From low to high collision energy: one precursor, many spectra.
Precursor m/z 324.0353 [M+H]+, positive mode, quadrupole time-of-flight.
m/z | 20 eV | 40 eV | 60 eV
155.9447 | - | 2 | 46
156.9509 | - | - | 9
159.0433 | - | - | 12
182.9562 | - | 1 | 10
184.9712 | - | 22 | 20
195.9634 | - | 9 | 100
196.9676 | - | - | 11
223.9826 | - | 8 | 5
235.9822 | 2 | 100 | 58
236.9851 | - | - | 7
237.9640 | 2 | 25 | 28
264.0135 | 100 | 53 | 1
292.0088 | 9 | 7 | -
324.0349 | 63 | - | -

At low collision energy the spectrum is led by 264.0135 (C11H11BrN3+); at high energy, 195.9634 (C7H5BrN2+) takes over.
formula	C13H14BrN3O2
smiles	COC1(C(=O)Nc2cnc3c(Br)cccn23)CCC1
